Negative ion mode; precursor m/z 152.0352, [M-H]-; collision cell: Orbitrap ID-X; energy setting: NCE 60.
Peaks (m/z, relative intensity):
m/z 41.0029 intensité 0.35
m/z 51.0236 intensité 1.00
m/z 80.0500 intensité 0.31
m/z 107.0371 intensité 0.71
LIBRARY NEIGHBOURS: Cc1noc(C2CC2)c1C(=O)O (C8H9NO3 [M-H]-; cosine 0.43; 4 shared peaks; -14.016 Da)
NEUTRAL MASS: 153.0426
CANDIDATE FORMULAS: C5H9F2NS (+0.7 ppm), C7H7NO3 (-0.8 ppm)
FORMULA: C7H7NO3
PRECURSOR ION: C7H6NO3-
GROUPS: carboxylic acid; pyridine
SMILES: O=C(O)c1ccc(=O)n(C)c1
NAME: 1-methyl-6-oxo-1,6-dihydropyridine-3-carboxylic acid
